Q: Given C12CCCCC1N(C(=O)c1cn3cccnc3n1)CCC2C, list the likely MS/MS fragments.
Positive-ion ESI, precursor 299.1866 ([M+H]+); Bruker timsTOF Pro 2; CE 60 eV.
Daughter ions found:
146.0358 100 C7H4N3O+
118.0410 35 C6H4N3+
91.0304 11
164.0463 3
Collision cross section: 173.0
